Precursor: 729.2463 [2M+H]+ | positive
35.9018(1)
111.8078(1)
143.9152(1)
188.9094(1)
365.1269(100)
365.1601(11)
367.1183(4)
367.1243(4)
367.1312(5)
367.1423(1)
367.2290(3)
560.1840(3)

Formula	C18H21ClN2O4
Instrument	Bruker timsTOF Pro 2
Collision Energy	20 eV
Ccs	257.4
